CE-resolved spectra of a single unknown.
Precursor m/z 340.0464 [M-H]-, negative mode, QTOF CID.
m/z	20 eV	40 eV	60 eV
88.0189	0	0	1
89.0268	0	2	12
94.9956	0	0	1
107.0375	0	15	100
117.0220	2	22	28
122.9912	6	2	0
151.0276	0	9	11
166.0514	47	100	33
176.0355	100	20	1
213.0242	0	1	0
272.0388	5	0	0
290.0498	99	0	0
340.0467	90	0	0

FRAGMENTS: 290.0498 C14H12NO4S-; 176.0355 C9H6NO3-; 166.0514 C8H8NO3-; 117.0220 C7H3NO-
FORMULA: C15H13F2NO4S
SMILES: COC(=O)c1ccc(NC(=O)Cc2ccsc2)c(OC(F)F)c1
